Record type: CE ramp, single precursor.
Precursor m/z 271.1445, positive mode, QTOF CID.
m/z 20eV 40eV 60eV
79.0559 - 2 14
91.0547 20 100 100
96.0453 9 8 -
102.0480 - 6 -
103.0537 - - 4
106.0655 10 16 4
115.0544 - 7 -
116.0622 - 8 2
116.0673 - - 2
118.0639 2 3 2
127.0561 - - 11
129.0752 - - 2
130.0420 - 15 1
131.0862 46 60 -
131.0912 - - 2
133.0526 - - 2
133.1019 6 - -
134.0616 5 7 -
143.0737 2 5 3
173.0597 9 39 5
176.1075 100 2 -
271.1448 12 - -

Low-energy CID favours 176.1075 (C11H14NO+), whereas high-energy CID favours 91.0547 (C7H7+).
adduct	[M+H]+
fragments	176.1075 C11H14NO+, 131.0862 C10H11+, 130.0420 C9H6O+, 106.0655 C7H8N+, 91.0547 C7H7+, 79.0559 C6H7+
formula	C16H18N2O2
smiles	C=CCC(C(=O)NCc1cnoc1C)c1ccccc1
